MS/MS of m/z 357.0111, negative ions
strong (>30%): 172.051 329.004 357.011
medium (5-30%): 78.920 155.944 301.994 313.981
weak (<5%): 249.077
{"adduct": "[M-H]-", "formula": "C14H11BrN6O", "rdbe": "12", "smiles": "Cc1ccc(NC(=O)c2cncc(Br)c2)cc1-n1cnnn1", "instrument": "Bruker timsTOF Pro 2", "collision_energy": "20 eV", "ccs": "175.5"}
